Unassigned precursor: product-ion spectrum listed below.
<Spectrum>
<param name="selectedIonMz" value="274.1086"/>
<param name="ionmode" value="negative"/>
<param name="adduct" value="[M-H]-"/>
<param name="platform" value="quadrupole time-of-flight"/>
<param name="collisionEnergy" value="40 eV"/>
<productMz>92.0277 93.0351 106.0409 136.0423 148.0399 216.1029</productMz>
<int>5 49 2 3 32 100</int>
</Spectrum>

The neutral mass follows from [M-H]- as 274.1086 + 1.0073 = 275.1159 Da.
We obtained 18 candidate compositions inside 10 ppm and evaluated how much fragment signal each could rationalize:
C15H17NO4 +0.4 ppm, 98%
C8H17N7O2S -2.1 ppm, 100%
C10H18ClN5O2 +3.5 ppm, 100%
C8H14FN7O3 +6.0 ppm, 100%
C6H16F3N7S +6.8 ppm, 99%
Tie-break: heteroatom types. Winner C15H17NO4 (+0.4 ppm, RDBE 8); runner-up C8H17N7O2S needs more element kinds.
Assign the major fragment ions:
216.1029 C13H14NO2-, loss of C2H2O2
148.0399 C8H6NO2-, loss of C7H10O2
136.0423 C7H6NO2-, loss of C8H10O2
93.0351 C6H5O-, loss of C9H11NO3
92.0277 C6H4O-, loss of C9H12NO3
Rough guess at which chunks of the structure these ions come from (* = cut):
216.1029 *Oc1cccc(C(=O)NCC2CC=CC2)c1
136.0423 *NC(=O)c1cccc(O*)c1
93.0351 *Oc1cccc(*)c1
92.0277 *Oc1cccc(*)c1
Hence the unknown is C1=CCC(CNC(=O)c2cccc(OCC(=O)O)c2)C1, corresponding to C15H17NO4.
Positional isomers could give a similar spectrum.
